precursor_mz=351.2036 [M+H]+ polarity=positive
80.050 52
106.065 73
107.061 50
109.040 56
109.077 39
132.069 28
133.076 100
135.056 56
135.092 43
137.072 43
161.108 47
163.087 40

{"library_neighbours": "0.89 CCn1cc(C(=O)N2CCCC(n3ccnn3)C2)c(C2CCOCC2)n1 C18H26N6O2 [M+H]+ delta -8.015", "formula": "C17H26N4O4", "fragments": "135.056 C7H7N2O+, 133.076 C8H9N2+, 109.040 C5H5N2O+, 106.065 C7H8N+, 80.050 C5H6N+", "groups": "amide, morpholine, pyrazole", "smiles": "CCn1cc(C(=O)N2CCOC(C(=O)NC)C2)c(C2CCOCC2)n1", "name": "4-[1-ethyl-3-(oxan-4-yl)-1H-pyrazole-4-carbonyl]-N-methylmorpholine-2-carboxamide", "instrument": "Bruker timsTOF Pro 2", "collision_energy": "60 eV", "ccs": "184.3"}
